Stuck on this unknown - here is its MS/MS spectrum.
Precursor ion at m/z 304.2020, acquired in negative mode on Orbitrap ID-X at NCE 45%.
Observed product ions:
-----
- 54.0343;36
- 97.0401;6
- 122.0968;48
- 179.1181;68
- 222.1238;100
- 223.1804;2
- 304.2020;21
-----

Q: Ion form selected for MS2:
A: [M-H]-
Q: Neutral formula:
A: C17H27N3O2
Q: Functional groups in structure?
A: pyrimidine
Q: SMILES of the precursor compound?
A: CNc1cc(=O)n(C2CCCCC2)c(=O)n1C1CCCCC1
Q: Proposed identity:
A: 1,3-dicyclohexyl-6-(methylamino)-2,4(1H,3H)-pyrimidinedione
